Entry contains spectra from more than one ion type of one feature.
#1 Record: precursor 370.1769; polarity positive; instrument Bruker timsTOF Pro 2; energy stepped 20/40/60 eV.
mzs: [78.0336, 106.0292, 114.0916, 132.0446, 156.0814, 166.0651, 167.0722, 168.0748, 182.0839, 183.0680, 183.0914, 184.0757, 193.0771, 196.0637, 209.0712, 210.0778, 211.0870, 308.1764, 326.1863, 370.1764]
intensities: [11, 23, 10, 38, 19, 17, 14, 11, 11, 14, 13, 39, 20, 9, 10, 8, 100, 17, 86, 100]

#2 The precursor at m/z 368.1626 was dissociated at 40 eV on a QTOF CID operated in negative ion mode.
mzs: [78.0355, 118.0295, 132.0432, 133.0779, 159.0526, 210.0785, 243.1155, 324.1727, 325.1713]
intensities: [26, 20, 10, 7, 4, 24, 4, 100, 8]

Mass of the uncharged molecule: 369.1696 from 370.1769 as [M+H]+; 369.1699 from 368.1626 as [M-H]-.
- Neutral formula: C20H23N3O4
- Main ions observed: from the [M-H]- precursor, 324.1727 C19H22N3O2-; 133.0779 C8H9N2-; 118.0295 C7H4NO-; 78.0355 C5H4N-
- Molecular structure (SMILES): O=C(Nc1cccc(CN2CCC(CO)CC2)c1)c1ccc(C(=O)O)nc1
